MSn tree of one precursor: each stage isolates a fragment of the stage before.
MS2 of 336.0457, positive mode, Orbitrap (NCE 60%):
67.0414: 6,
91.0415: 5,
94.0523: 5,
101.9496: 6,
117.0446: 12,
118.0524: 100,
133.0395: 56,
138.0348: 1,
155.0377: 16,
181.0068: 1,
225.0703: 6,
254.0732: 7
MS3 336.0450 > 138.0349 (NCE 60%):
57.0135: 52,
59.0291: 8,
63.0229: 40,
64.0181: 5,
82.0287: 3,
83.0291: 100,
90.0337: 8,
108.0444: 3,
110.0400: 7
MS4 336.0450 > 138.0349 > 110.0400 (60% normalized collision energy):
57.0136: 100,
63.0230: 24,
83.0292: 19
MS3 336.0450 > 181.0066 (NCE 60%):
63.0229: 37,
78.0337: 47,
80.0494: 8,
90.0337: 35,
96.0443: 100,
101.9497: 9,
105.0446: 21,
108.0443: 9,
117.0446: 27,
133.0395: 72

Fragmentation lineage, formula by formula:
C14H11FN3O4S+ -(C7H6N2O3S)-> C7H5FNO+ -(CO)-> C6H5FN+
C14H11FN3O4S+ -(C7H6FNO2)-> C7H5N2O2S+
ADDUCT	[M+H]+
FORMULA	C14H10FN3O4S
SMILES	O=C(O)c1cc(F)ccc1NS(=O)(=O)c1c[nH]c2ncccc12
